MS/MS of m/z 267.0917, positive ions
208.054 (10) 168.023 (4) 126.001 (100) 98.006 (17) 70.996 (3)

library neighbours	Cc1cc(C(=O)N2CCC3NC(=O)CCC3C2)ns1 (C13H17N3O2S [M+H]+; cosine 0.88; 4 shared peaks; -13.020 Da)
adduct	[M+H]+
neutral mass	266.0837
candidate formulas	C11H14N4O2S (+2.5 ppm), C10H19ClN2O2S (-4.3 ppm), C10H18O6S (+7.6 ppm), C13H12F2N2O2 (-8.5 ppm); 24 CHNOPSFCl formulas within 10 ppm
formula	C11H14N4O2S
rdbe	7
groups	amide; thiazole
smiles	CC(=O)NC(C)(C)c1noc(-c2scnc2C)n1
instrument	Bruker timsTOF Pro 2
collision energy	40 eV
